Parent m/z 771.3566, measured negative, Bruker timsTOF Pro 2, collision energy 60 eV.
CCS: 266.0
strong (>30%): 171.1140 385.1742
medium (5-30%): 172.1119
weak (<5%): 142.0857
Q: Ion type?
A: [2M-H]-
Q: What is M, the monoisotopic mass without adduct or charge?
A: 386.1817
Q: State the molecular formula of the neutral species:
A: C19H25F3N2O3
Q: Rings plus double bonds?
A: 7
Q: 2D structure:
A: CC(CC(=O)N1CCC(N(C)CC(=O)O)CC1)c1ccccc1C(F)(F)F
